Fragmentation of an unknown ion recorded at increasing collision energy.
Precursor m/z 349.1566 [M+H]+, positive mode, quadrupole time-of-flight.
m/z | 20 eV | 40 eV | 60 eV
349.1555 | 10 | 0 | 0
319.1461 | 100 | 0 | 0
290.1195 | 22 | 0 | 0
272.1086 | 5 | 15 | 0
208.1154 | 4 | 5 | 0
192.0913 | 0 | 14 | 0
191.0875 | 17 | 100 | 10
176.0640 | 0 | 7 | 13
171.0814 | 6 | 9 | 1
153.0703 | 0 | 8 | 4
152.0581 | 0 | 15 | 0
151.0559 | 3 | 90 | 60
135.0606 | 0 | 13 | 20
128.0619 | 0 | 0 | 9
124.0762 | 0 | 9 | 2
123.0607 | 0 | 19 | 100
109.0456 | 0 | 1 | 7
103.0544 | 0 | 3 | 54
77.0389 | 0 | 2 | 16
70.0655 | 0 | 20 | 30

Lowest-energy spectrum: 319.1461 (C17H20FN2O3+) on top. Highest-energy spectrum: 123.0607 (C8H8F+) on top.
Q: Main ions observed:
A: 319.1461 C17H20FN2O3+; 290.1195 C16H17FNO3+; 272.1086 C16H15FNO2+; 191.0875 C12H12FO+; 176.0640 C11H9FO+; 151.0559 C9H8FO+; 135.0606 C9H8F+; 123.0607 C8H8F+
Q: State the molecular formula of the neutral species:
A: C18H21FN2O4
Q: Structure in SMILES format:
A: O=C(NCCc1cc(F)cc2c1OCOC2)C1CC(=O)N(C2CC2)C1
